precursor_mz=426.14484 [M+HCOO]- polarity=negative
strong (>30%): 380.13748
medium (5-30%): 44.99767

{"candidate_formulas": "C19H19F4N3O (+0.6 ppm), C16H20F5N3O2 (-2.4 ppm), C16H21ClFN7O (-3.6 ppm), C15H26F2N3O2PS (+3.9 ppm); 49 CHNOPSFCl formulas within 5 ppm", "formula": "C19H19F4N3O", "fragments": "380.13748 C19H18F4N3O-", "class": "Phenylpyridines", "smiles": "O=C(NC1CCN(CC(F)(F)F)CC1)c1ccc(-c2cccc(F)c2)nc1", "instrument": "Orbitrap ID-X", "collision_energy": "NCE 20%"}
